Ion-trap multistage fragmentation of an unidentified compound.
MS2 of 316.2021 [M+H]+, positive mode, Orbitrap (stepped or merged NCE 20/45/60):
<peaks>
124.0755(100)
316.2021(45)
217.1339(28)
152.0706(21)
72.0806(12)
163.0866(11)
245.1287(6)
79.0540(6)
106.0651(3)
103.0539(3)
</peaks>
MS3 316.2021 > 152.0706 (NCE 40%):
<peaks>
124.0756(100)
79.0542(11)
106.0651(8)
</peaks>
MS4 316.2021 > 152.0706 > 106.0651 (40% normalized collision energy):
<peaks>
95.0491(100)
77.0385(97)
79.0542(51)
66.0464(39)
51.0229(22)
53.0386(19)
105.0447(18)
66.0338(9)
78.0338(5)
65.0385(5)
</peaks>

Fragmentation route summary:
C18H26N3O2+ -(C10H16N2)-> C8H10NO2+ -(CH2O2)-> C7H8N+
- MolecularFormula: C18H25N3O2
- Identify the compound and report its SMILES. C1CCCN1C(=O)C1CCN(C(=O)c2cc(CC)ccn2)CC1
